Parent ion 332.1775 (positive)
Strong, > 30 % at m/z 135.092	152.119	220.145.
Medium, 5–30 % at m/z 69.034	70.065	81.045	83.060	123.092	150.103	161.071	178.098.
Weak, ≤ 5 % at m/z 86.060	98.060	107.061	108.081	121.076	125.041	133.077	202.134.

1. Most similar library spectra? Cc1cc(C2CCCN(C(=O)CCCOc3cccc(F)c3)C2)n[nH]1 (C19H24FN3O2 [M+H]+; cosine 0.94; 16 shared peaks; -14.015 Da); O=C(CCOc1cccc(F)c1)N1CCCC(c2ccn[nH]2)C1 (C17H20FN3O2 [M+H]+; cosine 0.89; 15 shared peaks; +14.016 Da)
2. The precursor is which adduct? [M+H]+
3. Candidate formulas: C19H26NO2P (+0.3 ppm), C18H22FN3O2 (+1.9 ppm), C10H26FN5O4S (+3.8 ppm); 37 CHNOPSFCl formulas within 10 ppm
4. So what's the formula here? C18H22FN3O2
5. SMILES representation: O=C(CCCOc1cccc(F)c1)N1CCCC(c2ccn[nH]2)C1
6. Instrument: Bruker timsTOF Pro 2
7. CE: 40 eV
8. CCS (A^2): 167.9
